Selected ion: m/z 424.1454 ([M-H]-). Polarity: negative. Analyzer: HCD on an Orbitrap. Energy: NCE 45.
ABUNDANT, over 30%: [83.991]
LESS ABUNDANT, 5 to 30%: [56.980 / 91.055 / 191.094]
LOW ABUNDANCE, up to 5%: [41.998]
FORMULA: C21H23N5O3S
PRECURSOR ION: C21H22N5O3S-
FRAGMENTS: 191.094 C9H11N4O-, 91.055 C7H7-, 83.991 C3H2NS-, 41.998 CNO-
DIAGNOSTIC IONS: 41.998 = cyanate
RDBE: 13
SMILES: O=C(c1cncs1)N1CCC(Cc2cn(CCc3ccccc3)nn2)(C(=O)O)CC1
